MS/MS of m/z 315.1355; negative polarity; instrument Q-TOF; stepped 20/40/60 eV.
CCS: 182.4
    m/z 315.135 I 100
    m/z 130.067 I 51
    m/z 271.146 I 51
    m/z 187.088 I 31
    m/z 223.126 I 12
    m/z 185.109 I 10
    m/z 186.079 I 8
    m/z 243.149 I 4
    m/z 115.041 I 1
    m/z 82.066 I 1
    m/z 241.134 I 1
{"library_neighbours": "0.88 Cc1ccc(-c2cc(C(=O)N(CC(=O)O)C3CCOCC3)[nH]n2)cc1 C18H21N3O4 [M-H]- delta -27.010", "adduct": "[M-H]-", "formula": "C17H20N2O4", "precursor_ion": "C17H19N2O4-", "fragments": "271.146 C16H19N2O2-, 223.126 C15H15N2-, 187.088 C11H11N2O-, 185.109 C12H13N2-, 130.067 C9H8N-", "smiles": "Cn1ccc2c(C(=O)N(CC(=O)O)C3CCOCC3)cccc21"}
